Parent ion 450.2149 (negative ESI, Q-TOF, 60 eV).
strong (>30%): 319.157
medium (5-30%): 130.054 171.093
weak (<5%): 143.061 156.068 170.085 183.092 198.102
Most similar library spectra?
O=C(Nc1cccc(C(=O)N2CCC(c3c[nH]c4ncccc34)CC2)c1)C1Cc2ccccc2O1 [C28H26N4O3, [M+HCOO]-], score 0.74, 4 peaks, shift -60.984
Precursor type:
[M+HCOO]-
Provide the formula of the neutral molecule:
C23H27N5O2
Major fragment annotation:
319.157 C19H19N4O-, 171.093 C11H11N2-, 130.054 C8H6N2-
Connectivity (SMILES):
CC(C)n1c(C2CCCN(C(=O)c3cccc(NC(N)=O)c3)C2)nc2ccccc21
